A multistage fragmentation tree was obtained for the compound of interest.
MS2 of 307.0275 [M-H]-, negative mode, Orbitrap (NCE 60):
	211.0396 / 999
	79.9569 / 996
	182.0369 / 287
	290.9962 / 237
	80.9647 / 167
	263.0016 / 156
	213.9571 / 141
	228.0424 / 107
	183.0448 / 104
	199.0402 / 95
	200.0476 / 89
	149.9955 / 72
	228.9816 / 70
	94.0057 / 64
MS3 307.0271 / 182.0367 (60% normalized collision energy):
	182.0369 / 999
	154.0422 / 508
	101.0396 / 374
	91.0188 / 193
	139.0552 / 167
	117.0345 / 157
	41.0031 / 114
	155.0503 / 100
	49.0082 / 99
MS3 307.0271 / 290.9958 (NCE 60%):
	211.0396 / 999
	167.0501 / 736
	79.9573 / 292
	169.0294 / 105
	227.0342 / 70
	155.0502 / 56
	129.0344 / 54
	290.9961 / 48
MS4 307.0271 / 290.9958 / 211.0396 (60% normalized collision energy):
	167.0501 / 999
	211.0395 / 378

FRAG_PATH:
C14H11O6S-, minus C2H5O4S gives C12H6O2-
C14H11O6S-, minus CH4 gives C13H7O6S-, minus O3S gives C13H7O3-
Molecular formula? C14H12O6S. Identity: Sulisobenzone. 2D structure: COc1cc(O)c(C(=O)c2ccccc2)cc1S(=O)(=O)O.
